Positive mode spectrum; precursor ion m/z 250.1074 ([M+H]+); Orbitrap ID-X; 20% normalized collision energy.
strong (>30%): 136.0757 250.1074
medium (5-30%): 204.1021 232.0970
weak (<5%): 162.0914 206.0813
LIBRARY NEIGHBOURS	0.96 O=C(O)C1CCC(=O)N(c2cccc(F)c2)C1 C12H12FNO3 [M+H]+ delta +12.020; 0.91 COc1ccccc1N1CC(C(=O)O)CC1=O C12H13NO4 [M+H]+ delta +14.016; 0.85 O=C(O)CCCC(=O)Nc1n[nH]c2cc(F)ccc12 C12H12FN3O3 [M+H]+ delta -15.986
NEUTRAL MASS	249.1001
FORMULA	C13H15NO4
RDBE	7
SMILES	COc1ccccc1N1CC(C(=O)O)CCC1=O
